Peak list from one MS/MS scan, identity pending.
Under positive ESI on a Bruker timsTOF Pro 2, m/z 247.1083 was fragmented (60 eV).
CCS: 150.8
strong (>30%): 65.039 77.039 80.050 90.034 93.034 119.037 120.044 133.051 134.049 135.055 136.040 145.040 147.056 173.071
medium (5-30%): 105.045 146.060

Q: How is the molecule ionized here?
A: [M+H]+
Q: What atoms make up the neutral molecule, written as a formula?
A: C13H14N2O3
Q: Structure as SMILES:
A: O=C(O)C1CCCN(c2nc3ccccc3o2)C1
